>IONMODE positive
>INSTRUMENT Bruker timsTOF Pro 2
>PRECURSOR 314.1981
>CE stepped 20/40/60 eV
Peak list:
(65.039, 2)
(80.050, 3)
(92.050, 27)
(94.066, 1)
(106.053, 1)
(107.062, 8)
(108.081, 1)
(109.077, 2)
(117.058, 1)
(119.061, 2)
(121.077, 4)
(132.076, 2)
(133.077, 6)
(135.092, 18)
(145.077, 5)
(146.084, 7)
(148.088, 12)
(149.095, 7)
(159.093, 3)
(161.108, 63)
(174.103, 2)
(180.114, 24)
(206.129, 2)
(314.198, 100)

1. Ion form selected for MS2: [M+H]+
2. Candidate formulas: C17H23N5O (+1.8 ppm), C12H23F4N5 (+6.0 ppm), C14H27N5OS (-9.0 ppm); 17 CHNOPSFCl formulas within 10 ppm
3. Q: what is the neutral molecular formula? C17H23N5O
4. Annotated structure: COCc1nc(C)cc(N2CCN(c3cc(C)ccn3)CC2)n1
5. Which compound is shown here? 2-(methoxymethyl)-4-methyl-6-[4-(4-methylpyridin-2-yl)piperazin-1-yl]pyrimidine
